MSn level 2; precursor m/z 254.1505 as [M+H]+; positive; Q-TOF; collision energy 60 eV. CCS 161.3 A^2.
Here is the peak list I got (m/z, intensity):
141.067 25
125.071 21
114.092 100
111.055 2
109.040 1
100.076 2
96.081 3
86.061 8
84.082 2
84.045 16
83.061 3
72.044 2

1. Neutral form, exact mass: 253.1426
2. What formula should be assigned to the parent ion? C12H20N3O3+
3. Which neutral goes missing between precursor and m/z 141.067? C6H11NO
4. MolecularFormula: C12H19N3O3
5. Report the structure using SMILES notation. CC1COCCN1Cc1cc(=O)n(C)c(=O)n1C
